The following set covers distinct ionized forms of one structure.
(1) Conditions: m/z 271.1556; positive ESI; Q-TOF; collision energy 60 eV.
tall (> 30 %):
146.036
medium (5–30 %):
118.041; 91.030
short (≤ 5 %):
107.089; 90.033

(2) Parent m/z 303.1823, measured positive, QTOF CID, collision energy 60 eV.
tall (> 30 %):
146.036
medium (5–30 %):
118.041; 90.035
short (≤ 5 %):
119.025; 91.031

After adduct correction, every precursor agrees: 302.1745 from 271.1556 as [M+H-CH3OH]+, 302.1750 from 303.1823 as [M+H]+.
{"formula": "C16H22N4O2", "fragments": "from the [M+H-CH3OH]+ precursor, 146.036 C7H4N3O+, 118.041 C6H4N3+", "smiles": "COCCC1(CNC(=O)c2cnn3ncccc23)CCCC1", "name": "N-{[1-(2-methoxyethyl)cyclopentyl]methyl}pyrazolo[1,5-b]pyridazine-3-carboxamide"}
